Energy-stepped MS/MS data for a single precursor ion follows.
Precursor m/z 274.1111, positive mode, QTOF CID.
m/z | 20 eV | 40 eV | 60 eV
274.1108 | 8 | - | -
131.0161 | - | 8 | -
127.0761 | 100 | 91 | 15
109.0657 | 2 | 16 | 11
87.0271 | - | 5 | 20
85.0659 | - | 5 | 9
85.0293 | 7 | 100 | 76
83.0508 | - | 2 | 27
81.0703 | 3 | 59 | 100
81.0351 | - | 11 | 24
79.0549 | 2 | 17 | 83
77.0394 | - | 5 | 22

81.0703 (C6H9+) becomes the base peak at high energy, while 127.0761 (C7H11O2+) holds that role at low energy.
Precursor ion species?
[M+H]+
Fragment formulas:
127.0761 C7H11O2+; 109.0657 C7H9O+; 87.0271 C4H7S+; 85.0293 C4H5O2+; 83.0508 C5H7O+; 81.0703 C6H9+; 81.0351 C5H5O+; 79.0549 C6H7+
Anyone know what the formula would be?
C12H19NO4S
Q: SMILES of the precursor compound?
O=C(CCC1CCCO1)NC1(C(=O)O)CCSC1
